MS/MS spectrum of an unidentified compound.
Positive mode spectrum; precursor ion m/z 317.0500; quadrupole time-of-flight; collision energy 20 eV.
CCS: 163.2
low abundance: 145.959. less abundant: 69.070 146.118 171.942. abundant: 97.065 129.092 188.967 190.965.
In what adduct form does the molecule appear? [M+H]+
Which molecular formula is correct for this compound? C12H17BrN2O3
Name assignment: methyl 4-[(4-bromo-1H-pyrrol-2-yl)formamido]-4-methylpentanoate
Inferred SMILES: COC(=O)CCC(C)(C)NC(=O)c1cc(Br)c[nH]1
